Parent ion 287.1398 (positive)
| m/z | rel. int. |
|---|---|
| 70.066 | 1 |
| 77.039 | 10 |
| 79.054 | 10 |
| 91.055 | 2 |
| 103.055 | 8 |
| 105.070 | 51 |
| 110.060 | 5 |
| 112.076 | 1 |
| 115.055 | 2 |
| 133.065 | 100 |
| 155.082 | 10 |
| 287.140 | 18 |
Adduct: [M+H]+
Neutral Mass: 286.1317
Formula: C16H18N2O3
Fragments: 155.082 C7H11N2O2+, 133.065 C9H9O+, 110.060 C6H8NO+, 105.070 C8H9+, 103.055 C8H7+, 79.054 C6H7+, 77.039 C6H5+
Smiles: c1(C)noc(C)c1CC(=O)NC1CCOc2ccccc21
Name: N-(3,4-dihydro-2H-1-benzopyran-4-yl)-2-(3,5-dimethyl-1,2-oxazol-4-yl)acetamide
Instrument: Bruker timsTOF Pro 2
Collision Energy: 20/40/60 eV combined
Ccs: 173.4
